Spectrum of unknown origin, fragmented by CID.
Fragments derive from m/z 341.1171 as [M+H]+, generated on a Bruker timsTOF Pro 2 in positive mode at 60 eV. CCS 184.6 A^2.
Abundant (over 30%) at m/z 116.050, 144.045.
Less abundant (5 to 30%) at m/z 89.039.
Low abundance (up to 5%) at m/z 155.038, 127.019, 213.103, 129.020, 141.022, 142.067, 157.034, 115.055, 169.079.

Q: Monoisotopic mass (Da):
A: 340.1091
Q: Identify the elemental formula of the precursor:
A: C18H18ClN4O+
Q: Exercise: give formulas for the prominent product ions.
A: 155.038 C7H8ClN2+, 144.045 C9H6NO+, 127.019 C9H3O+, 116.050 C8H6N+
Q: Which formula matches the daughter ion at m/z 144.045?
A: C9H6NO+
Q: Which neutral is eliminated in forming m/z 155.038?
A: C11H10N2O
Q: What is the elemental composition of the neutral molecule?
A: C18H17ClN4O
Q: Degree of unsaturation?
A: 12
Q: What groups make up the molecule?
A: amide; aniline nitrogen; benzene ring; pyridine; indole; piperazine; aryl chloride
Q: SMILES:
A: C(=O)(c1ccc2cc[nH]c2c1)N1CCN(c2ccncc2Cl)CC1
